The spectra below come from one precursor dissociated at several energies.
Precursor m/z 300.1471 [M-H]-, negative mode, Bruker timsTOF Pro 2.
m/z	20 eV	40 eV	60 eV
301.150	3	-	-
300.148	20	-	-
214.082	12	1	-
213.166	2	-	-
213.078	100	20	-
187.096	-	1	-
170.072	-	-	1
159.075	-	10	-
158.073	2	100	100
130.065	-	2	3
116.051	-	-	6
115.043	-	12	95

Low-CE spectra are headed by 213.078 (C11H9N4O-); high-CE spectra are headed by 158.073 (C9H8N3-).
Proposed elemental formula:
C15H19N5O2
Tentative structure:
O=C(NCCc1nc(-c2ccccc2)n[nH]1)N1CCOCC1
